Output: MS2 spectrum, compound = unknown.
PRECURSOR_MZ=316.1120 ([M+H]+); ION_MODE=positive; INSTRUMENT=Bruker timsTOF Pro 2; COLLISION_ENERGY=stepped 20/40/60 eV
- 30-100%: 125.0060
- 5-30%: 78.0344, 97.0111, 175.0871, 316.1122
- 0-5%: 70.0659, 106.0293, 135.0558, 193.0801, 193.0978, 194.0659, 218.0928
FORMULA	C16H17N3O2S
SMILES	C1(NC(=O)c2sccc2C)CCN(C(=O)c2ccccn2)C1
